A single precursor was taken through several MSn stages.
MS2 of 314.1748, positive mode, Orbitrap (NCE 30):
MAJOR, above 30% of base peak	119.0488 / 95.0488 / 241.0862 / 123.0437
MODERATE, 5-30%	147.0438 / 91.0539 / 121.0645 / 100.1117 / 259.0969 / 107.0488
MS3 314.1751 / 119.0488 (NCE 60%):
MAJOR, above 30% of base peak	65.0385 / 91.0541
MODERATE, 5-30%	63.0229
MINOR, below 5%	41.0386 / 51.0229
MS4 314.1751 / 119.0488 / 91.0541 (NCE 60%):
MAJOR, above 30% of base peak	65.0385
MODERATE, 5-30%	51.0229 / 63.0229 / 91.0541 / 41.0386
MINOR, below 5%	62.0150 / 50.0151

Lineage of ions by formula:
C19H24NO3+, minus C11H17NO2 gives C8H7O+, minus CO gives C7H7+
Question: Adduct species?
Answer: [M+H]+
Question: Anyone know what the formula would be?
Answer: C19H23NO3
Question: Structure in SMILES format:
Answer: CCN(CC)C(=O)c1ccccc1OCCOc1ccccc1
